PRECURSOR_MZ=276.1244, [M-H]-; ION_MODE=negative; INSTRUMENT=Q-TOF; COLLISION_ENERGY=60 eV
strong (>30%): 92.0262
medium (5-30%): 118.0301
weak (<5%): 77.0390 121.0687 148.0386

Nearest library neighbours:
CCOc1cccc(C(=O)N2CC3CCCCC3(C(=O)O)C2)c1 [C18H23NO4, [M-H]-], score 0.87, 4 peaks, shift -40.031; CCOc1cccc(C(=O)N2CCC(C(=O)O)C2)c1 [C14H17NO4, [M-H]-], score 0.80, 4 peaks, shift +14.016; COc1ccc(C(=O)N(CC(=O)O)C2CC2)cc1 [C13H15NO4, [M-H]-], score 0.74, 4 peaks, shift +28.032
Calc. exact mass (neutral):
277.1314
Formula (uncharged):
C15H19NO4
Key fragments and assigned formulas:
148.0386 C8H6NO2-; 118.0301 C7H4NO-; 92.0262 C6H4O-; 77.0390 C6H5-
Count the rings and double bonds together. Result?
7
In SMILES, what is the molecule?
c1c(OCC)cccc1C(=O)N1CCC(C)(C(=O)O)C1
